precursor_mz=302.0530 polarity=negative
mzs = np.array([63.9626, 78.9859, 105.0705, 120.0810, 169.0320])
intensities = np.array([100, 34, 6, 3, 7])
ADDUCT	[M-H]-
FORMULA	C12H17NO4S2
SMILES	CCc1ccc(S(=O)(=O)NC2CCS(=O)(=O)C2)cc1
INSTRUMENT	Bruker timsTOF Pro 2
COLLISION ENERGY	60 eV
CCS	169.4
